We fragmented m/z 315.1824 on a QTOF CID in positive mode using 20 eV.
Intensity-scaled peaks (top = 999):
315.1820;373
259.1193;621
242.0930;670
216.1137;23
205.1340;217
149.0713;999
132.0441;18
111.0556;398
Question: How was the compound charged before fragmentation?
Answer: [M+H]+
Question: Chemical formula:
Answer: C17H22N4O2
Question: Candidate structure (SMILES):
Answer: CC(C)(C)NC(=O)c1ccc(NCc2nnc(C3CC3)o2)cc1
